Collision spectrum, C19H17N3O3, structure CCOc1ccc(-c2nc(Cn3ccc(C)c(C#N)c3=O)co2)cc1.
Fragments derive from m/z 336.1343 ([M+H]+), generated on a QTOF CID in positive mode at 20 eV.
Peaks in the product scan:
<mz>202.087 174.092 147.081 336.134</mz>
<I>1.00 0.20 0.17 0.06</I>
Collision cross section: 185.3
